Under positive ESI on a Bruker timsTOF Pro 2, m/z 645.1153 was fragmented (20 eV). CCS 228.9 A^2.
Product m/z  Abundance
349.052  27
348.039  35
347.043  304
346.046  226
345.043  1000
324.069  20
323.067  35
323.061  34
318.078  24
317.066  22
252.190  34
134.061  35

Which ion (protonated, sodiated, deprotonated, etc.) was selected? [2M+H]+. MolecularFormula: C15H15ClN2O2S. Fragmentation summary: 323.061 C15H16ClN2O2S+. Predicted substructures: amide, benzene ring, aryl chloride. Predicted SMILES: C=CCN(CCc1ccccc1)C(=O)c1snc(O)c1Cl.
